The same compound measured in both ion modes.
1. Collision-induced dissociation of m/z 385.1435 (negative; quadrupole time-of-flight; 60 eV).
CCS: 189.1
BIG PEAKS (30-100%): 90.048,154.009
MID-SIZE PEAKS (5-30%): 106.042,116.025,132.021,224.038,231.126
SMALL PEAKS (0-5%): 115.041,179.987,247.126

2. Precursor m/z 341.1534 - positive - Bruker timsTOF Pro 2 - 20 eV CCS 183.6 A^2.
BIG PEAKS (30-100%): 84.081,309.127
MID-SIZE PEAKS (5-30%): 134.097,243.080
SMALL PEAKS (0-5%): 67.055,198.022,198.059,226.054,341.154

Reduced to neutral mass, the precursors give 340.1453 from 385.1435 as [M+HCOO]-, 340.1461 from 341.1534 as [M+H]+.
Formula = C16H24N2O4S
Fragments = from the [M+H]+ precursor, 309.127 C15H21N2O3S+; 243.080 C10H15N2O3S+; 198.059 C9H12NO2S+; 134.097 C9H12N+; 84.081 C5H10N+
Smiles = O=S(=O)(c1ccc(CC(=O)NC2CCC2COC)cc1)N(C)C
Name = 2-[4-(dimethylsulfamoyl)phenyl]-N-[(1R,2S)-2-(methoxymethyl)cyclobutyl]acetamide
